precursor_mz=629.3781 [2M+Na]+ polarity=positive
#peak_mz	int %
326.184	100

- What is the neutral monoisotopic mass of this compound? 303.1947
- Molecular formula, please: C17H25N3O2
- Formula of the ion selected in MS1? C34H50N6NaO4+
- What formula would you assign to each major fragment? 326.184 C17H25N3NaO2+
- Instrument: Bruker timsTOF Pro 2
- Which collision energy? 20 eV
- Collision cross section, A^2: 251.0
